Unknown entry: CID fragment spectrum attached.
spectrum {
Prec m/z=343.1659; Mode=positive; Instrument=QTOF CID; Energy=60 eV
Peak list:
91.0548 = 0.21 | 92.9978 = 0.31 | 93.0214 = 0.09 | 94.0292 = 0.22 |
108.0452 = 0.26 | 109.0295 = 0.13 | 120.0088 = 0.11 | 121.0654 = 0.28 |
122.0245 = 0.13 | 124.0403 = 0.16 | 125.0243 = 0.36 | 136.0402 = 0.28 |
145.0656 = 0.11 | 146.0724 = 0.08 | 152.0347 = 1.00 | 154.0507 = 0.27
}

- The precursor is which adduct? [M+H]+
- State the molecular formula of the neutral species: C19H22N2O4
- Predicted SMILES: COc1cccc(C2CCN(C(=O)c3c[nH]c(=O)cc3OC)CC2)c1
